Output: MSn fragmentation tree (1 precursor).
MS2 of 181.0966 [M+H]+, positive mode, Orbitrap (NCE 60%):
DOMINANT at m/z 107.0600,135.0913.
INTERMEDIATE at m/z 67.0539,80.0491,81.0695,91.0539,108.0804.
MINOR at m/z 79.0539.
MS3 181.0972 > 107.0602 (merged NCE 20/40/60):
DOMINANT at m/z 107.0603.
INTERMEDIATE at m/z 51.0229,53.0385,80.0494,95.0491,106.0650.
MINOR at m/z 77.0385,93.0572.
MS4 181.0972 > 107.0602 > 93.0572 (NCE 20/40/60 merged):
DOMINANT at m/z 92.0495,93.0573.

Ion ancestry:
C9H13N2O2+ -(C3H6O2)-> C6H7N2+ -(N)-> C6H7N+
{"formula": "C9H12N2O2", "smiles": "O=C(O)Cc1n[nH]c2c1CCCC2"}
